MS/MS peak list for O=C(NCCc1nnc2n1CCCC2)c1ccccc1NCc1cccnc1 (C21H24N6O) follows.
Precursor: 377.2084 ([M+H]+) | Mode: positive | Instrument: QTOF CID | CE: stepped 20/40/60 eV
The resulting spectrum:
intense | 150.103	167.130	211.087	377.209
moderate | 92.050	132.045	138.103	166.066	183.093	193.109
faint | 106.029	181.076	182.085	184.077	241.145
CCS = 185.5
